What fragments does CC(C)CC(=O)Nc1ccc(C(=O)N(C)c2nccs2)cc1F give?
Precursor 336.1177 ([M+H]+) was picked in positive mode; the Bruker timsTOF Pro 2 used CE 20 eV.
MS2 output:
138.0355 25 C7H5FNO+
222.0932 100 C12H13FNO2+
235.1253 3
336.1183 26 C16H19FN3O2S+
CCS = 185.6
